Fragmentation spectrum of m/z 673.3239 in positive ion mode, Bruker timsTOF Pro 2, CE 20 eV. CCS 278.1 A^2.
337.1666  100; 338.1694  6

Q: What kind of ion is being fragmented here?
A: [2M+H]+
Q: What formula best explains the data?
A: C19H20N4O2
Q: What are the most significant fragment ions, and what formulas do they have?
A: 337.1666 C19H21N4O2+
